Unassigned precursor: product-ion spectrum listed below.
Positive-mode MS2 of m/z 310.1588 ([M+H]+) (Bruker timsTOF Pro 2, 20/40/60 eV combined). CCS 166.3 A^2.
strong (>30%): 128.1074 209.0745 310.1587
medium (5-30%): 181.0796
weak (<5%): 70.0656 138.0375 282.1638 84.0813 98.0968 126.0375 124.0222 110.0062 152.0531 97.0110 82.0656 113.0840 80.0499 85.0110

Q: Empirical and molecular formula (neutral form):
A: C15H23N3O2S
Q: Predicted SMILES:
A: C(CN1CCN(c2cccs2)C(=O)C1)N1CCOC(C)C1
